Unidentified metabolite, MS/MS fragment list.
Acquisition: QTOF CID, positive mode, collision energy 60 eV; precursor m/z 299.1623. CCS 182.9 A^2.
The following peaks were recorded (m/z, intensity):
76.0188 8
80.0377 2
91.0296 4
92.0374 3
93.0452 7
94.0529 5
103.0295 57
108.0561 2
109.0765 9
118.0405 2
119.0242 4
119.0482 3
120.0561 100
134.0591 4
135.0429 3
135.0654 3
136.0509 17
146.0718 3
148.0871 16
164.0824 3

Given [M+H]+, one obtains M = 299.1623 - 1.0073 = 298.1550 Da.
Entry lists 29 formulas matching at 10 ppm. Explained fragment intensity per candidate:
C12H19FN6O2 -1.1 ppm, 100%
C15H18N6O +2.7 ppm, 100%
C13H23N4O2P -2.8 ppm, 100%
C12H22N6OS -8.6 ppm, 100%
Candidate C15H18N6O preferred (+2.7 ppm, RDBE 10); candidates such as C12H19FN6O2 achieve the same coverage only with more heteroatom kinds.
Peak-by-peak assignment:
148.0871 C8H10N3+, loss of C7H9N3O
120.0561 C6H6N3+, loss of C9H13N3O
109.0765 C6H9N2+, loss of C9H10N4O
103.0295 C6H3N2+, loss of C9H16N4O
94.0529 C5H6N2+, loss of C10H13N4O
93.0452 C5H5N2+, loss of C10H14N4O
76.0188 C5H2N+, loss of C10H17N5O
Fragment-to-structure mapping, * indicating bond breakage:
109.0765 *C(C)c1cnn(C)c1
103.0295 *CNc1ccc(*)cn1
76.0188 *c1ccc(*)nc1
ID: Cn1cc(C(C)c2nc(-c3ccc(NCC)nc3)no2)cn1  FORMULA: C15H18N6O
